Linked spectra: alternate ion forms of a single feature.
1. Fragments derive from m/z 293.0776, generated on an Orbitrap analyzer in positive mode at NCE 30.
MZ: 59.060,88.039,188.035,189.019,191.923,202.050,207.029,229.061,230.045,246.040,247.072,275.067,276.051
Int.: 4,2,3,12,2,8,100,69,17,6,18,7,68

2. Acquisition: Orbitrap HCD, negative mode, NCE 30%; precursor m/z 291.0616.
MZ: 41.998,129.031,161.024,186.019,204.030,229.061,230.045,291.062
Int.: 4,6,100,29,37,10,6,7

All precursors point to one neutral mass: 292.0703 from 293.0776 as [M+H]+; 292.0689 from 291.0616 as [M-H]-.
Deduce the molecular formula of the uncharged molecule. C13H12N2O6. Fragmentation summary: from the [M-H]- precursor, 229.061 C12H9N2O3-; 204.030 C10H6NO4-; 186.019 C10H4NO3-; 161.024 C9H5O3-; 129.031 C4H5N2O3-. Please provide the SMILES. NC(CNC(=O)c1cc2ccc(O)cc2oc1=O)C(=O)O. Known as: HADA.
